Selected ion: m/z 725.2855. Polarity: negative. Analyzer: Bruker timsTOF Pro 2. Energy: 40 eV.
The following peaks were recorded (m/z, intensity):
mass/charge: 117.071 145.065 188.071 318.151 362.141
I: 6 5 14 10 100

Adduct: [2M-H]-
Neutral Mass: 363.1471
Formula: C22H21NO4
Smiles: Cc1cc2cc(C(=O)N3CC(C(=O)O)C(c4ccccc4)C3)oc2cc1C
